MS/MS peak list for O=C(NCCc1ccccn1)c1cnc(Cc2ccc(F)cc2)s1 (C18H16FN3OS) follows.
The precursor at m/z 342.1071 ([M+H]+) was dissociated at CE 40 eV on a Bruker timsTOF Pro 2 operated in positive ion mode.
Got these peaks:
mass:78.034 i:6
mass:106.066 i:100
mass:109.045 i:24
mass:192.028 i:26
mass:220.023 i:12
CCS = 186.7
